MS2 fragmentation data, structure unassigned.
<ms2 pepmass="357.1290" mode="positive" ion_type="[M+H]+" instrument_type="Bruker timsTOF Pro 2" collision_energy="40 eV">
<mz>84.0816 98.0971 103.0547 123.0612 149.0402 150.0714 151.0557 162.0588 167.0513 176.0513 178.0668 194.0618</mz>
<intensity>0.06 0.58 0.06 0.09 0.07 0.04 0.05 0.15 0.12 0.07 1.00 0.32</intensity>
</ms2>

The [M+H]+ assignment implies a neutral mass of 357.1290 - 1.0073 = 356.1217 Da.
Mass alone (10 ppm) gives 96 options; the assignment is C16H21FN2O4S, error +3.1 ppm, RDBE 7.
With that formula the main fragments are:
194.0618 C10H9FNO2+, loss of C6H13NO2S
178.0668 C10H9FNO+, loss of C6H13NO3S
167.0513 C9H8FO2+, loss of C7H14N2O2S
162.0588 C6H12NO2S+, loss of C10H10FNO2
98.0971 C6H12N+, loss of C10H10FNO4S
These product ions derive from CC1CCCN(S(=O)(=O)N2CCc3c(F)ccc(C(=O)O)c3C2)C1, molecular formula C16H21FN2O4S.
Spatial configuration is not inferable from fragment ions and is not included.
